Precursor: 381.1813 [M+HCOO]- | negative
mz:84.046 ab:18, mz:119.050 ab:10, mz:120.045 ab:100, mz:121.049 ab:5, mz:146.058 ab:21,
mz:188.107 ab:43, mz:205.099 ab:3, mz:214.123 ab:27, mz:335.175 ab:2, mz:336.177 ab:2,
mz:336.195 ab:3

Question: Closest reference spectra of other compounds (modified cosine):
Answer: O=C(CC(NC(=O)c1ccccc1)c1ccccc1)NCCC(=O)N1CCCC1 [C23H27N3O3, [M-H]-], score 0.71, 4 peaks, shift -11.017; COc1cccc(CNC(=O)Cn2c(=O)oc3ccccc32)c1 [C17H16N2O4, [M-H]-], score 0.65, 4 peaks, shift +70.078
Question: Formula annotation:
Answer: C21H24N2O2
Question: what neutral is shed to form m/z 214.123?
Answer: C8H9NO3
Question: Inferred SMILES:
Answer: CC(CC(=O)NC1CCCc2ccccc21)NC(=O)c1ccccc1
Question: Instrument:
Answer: Bruker timsTOF Pro 2
Question: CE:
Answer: 40 eV
Question: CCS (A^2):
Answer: 186.4
